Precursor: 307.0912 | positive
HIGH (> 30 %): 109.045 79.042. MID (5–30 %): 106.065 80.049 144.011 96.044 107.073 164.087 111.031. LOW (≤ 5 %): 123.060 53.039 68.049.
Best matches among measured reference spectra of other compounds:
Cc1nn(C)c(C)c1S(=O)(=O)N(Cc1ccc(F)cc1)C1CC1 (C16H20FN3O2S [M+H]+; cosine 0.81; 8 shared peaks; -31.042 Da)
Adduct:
[M+H]+
Candidate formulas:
C15H15FN2O2S (+0.3 ppm), C15H12F6 (-1.3 ppm), C10H16ClFN6S (+3.1 ppm), C9H18Cl2F2N4O (+4.4 ppm); 29 CHNOPSFCl formulas within 5 ppm
Elemental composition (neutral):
C15H15FN2O2S
Putative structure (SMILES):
O=S(=O)(c1cccnc1)N(Cc1ccc(F)cc1)C1CC1
Instrument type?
Orbitrap ID-X
Collision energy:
60% (normalized)
